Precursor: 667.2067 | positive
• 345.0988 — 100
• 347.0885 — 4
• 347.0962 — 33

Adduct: [2M+Na]+
Neutral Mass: 322.1084
Formula: C16H19ClN2O3
Instrument: Bruker timsTOF Pro 2
Collision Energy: 40 eV
Ccs: 245.3
